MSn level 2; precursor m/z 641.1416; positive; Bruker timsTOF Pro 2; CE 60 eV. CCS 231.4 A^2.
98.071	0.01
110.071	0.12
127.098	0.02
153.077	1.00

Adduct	[2M+H]+
Formula	C10H11F3N6OS
Fragments	153.077 C6H9N4O+, 110.071 C5H8N3+
Smiles	Cc1nnc(CNC(=O)Nc2nc(C(F)(F)F)cs2)n1C
